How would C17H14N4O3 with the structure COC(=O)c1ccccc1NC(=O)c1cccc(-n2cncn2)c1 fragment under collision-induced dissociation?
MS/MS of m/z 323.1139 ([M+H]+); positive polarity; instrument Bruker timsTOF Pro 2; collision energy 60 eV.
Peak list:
75.0239 58 C6H3+
90.0343 999 C6H4N+
102.0342 65 C7H4N+
117.0452 928
139.0548 465
140.0509 278
144.0562 234 C8H6N3+
145.0402 723
146.0243 281 C8H4NO2+
166.0659 433 C12H8N+
172.0508 59 C9H6N3O+
264.0781 55
